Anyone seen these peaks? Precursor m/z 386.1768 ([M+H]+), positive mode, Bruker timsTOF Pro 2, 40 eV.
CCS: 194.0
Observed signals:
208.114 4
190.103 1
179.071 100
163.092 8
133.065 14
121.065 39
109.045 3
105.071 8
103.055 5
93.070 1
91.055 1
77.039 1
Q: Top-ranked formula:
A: C22H24FNO4
Q: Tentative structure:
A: CC(NC(=O)C1(c2ccc(F)cc2)CCCC1)c1ccc(OCC(=O)O)cc1
